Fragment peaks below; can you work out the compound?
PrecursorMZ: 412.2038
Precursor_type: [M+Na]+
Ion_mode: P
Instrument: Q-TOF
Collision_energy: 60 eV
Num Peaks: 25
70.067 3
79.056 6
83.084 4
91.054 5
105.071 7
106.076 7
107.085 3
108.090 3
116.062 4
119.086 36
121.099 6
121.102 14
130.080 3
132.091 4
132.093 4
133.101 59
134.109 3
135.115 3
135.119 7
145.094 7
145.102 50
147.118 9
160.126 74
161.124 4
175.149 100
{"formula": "C21H31N3O2S", "smiles": "Cc1cc(C(C)(C)C)cc(C)c1CS(=O)(=O)c1nnc(C(C)C)n1C1CC1"}
